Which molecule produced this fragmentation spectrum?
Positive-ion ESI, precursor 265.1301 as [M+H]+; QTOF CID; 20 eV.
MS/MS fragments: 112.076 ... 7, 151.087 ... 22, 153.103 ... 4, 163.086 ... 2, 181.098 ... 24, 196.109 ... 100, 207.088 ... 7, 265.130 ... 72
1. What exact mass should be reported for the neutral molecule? 264.1222
2. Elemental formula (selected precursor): C12H17N4O3+
3. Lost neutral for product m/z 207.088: C3H6O
4. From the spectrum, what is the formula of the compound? C12H16N4O3
5. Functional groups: tertiary amine; morpholine
6. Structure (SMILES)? n1c(C)noc1C1CN(Cc2ccon2)CC(C)O1
